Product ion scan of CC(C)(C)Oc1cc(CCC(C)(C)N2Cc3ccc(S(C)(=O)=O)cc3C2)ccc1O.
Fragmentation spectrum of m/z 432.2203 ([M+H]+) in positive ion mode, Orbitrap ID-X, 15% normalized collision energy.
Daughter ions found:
DOMINANT [> 30 %]: [123.044 [C7H7O2+], 198.059 [C9H12NO2S+], 432.221 [C24H34NO4S+]]
INTERMEDIATE [5–30 %]: [179.107 [C11H15O2+]]
MINOR [≤ 5 %]: [119.086 [C9H11+]]
